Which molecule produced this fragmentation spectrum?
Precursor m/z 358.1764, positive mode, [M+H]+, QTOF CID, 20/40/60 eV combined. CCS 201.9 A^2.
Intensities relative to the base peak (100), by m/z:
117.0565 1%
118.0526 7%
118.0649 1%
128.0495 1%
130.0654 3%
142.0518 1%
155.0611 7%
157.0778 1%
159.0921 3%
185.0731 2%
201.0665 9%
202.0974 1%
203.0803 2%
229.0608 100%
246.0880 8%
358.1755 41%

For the [M+H]+ case the neutral comes to 358.1764 - 1.0073 = 357.1691 Da.
10 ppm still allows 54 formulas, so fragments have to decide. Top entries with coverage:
C19H23N3O4 +0.7 ppm, 100%
C15H27F3NO3P +3.0 ppm, 97%
C17H28NO5P -3.9 ppm, 99%
C17H20FN7O -6.2 ppm, 100%
Rather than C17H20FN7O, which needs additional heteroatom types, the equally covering C19H23N3O4 is selected (+0.7 ppm, RDBE 10).
Main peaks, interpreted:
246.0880 C12H12N3O3+, loss of C7H12O
229.0608 C12H9N2O3+, loss of C7H15NO
201.0665 C11H9N2O2+, loss of C8H15NO2
155.0611 C10H7N2+, loss of C9H17NO4
Substructure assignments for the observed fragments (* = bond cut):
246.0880 *NC(=O)c1ccc(-n2ncc(C(=O)O)c2C)cc1
229.0608 *C(=O)c1ccc(-n2ncc(C(=O)O)c2C)cc1
201.0665 *c1ccc(-n2ncc(C(=O)O)c2C)cc1
155.0611 *c1ccc(-n2ncc(*)c2C)cc1
Spectrum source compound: c1(-n2ncc(C(=O)O)c2C)ccc(C(=O)NC(C)C2CCOCC2)cc1, C19H23N3O4.
